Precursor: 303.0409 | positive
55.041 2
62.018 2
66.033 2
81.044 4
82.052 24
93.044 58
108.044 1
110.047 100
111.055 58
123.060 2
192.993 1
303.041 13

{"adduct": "[M+H]+", "formula": "C12H9F3N2O2S", "fragments": "93.044 C5H5N2+", "smiles": "c1c(C(F)(F)F)cccc1S(=O)(=O)c1ncccc1N", "name": "2-{[3-(trifluoromethyl)phenyl]sulfonyl}-3-pyridinamine", "instrument": "Orbitrap ID-X", "collision_energy": "NCE 45%"}
